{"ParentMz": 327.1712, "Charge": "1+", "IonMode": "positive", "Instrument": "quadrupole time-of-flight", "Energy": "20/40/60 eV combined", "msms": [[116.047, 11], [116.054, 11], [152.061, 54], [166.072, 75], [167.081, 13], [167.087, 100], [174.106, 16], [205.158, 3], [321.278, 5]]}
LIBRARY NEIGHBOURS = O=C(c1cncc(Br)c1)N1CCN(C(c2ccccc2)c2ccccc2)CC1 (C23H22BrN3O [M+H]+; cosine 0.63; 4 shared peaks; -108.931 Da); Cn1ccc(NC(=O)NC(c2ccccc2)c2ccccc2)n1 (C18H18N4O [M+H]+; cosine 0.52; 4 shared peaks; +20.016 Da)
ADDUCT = [M+H]+
FORMULA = C19H22N2O3
GROUPS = amide, benzene ring
SMILES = CNC(=O)CCNC(=O)COC(c1ccccc1)c1ccccc1
